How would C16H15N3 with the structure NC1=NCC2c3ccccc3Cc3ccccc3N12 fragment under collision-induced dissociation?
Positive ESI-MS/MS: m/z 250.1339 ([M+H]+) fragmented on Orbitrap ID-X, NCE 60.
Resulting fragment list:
91.0541 76 C7H7+
104.0493 20 C7H6N+
106.0650 28 C7H8N+
115.0541 35 C9H7+
117.0572 19 C8H7N+
130.0650 35 C9H8N+
131.0602 85 C8H7N2+
146.0712 17 C8H8N3+
178.0776 18 C14H10+
179.0855 17 C14H11+
193.0885 100 C14H11N+
194.0963 16 C14H12N+
206.0963 25 C15H12N+
208.1120 45 C15H14N+
216.0806 16 C16H10N+
250.1334 74 C16H16N3+
